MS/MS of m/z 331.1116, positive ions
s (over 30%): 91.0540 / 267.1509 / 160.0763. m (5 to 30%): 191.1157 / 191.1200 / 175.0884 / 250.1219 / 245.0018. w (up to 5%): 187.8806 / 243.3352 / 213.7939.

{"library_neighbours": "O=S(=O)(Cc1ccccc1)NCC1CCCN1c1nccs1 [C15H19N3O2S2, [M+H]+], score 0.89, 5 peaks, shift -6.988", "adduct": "[M+H]+", "formula": "C17H18N2O3S", "rdbe": "10", "groups": "lactam; sulfonamide; benzene ring", "smiles": "c1cccc(CS(=O)(=O)NCCN2C(=O)Cc3ccccc32)c1", "name": "N-[2-(2-oxo-2,3-dihydro-1H-indol-1-yl)ethyl]-1-phenylmethanesulfonamide", "instrument": "Bruker timsTOF Pro 2", "collision_energy": "20 eV", "ccs": "172.3"}
